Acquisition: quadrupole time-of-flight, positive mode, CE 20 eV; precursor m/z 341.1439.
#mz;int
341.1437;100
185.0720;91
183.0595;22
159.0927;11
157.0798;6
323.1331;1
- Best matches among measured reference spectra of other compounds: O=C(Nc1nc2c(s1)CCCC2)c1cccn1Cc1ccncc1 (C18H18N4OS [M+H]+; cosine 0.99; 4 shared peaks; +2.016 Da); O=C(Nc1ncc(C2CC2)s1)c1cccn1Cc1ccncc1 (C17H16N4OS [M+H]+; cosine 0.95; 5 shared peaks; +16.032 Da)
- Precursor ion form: [M+H]+
- Uncharged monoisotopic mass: 340.1358
- Formula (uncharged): C18H20N4OS
- Major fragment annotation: 185.0720 C11H9N2O+; 183.0595 C8H11N2OS+; 159.0927 C10H11N2+; 157.0798 C7H13N2S+
- Ring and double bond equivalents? 11
- Any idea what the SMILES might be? CCC(C)c1csc(NC(=O)c2cccn2Cc2ccncc2)n1
- Common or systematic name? N-[4-(butan-2-yl)-1,3-thiazol-2-yl]-1-[(pyridin-4-yl)methyl]-1H-pyrrole-2-carboxamide
